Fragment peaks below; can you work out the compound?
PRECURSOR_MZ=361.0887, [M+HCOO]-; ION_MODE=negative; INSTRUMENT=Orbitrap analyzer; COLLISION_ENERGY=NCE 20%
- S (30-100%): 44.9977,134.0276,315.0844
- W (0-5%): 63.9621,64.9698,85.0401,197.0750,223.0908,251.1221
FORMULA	C13H20N2O3S2
SMILES	Cc1ccc(CC(C)NC(=O)N2CCS(=O)(=O)CC2)s1
